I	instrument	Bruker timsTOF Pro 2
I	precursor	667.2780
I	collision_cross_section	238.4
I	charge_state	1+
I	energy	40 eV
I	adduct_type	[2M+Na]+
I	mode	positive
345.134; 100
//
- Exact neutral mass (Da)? 322.1441
- Elemental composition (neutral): C15H19FN4O3
